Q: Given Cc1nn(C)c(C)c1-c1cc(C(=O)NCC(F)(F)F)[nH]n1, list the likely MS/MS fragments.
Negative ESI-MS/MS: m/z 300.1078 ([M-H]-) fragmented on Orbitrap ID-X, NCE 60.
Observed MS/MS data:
Abundant, > 30 %: 50.0031 [C3N-] / 75.9999 [C2F2N-] / 105.0090 [C5HN2O-] / 126.0230 / 151.0182 / 160.0749 [C8H8N4-] / 169.0640 / 175.0983 [C9H11N4-] / 224.0571. Less abundant, 5–30 %: 40.0188 [C2H2N-] / 41.9981 [CNO-] / 58.0094 [C2HFN-] / 68.9953 [CF3-] / 93.0453 [C5H5N2-] / 113.0152 / 119.0484 / 134.0719 / 171.0432 / 185.0826 [C10H9N4-] / 260.0949 [C12H11FN5O-].
